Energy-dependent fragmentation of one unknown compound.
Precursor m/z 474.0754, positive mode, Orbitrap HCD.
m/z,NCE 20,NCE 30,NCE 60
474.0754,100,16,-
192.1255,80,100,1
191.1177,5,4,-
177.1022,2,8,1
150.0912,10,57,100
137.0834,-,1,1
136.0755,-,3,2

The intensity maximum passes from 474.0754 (C19H19F3N3O4S2+) at low energy to 150.0912 (C9H12NO+) at high energy.
1. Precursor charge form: [M+H]+
2. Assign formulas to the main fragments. 192.1255 C11H16N2O+; 150.0912 C9H12NO+
3. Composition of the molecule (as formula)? C19H18F3N3O4S2
4. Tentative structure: COc1cccc(N2CCN(S(=O)(=O)c3cc(-c4cc(C(F)(F)F)on4)cs3)CC2)c1
5. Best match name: 1-(3-METHOXYPHENYL)-4-({4-[5-(TRIFLUOROMETHYL)-1,2-OXAZOL-3-YL]THIOPHEN-2-YL}SULFONYL)PIPERAZINE
